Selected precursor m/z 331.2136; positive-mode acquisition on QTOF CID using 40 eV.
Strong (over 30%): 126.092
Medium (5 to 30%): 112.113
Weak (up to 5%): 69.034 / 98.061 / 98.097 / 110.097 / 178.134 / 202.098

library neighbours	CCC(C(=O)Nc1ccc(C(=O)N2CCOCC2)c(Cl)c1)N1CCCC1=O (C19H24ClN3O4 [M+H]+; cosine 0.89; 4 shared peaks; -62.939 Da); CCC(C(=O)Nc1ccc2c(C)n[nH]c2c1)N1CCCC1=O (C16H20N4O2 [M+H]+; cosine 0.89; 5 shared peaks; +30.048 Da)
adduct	[M+H]+
formula	C18H26N4O2
name	2-(2-oxopyrrolidin-1-yl)-N-[2-(piperidin-1-yl)pyridin-3-yl]butanamide
smiles	C(=O)(Nc1cccnc1N1CCCCC1)C(CC)N1CCCC1=O
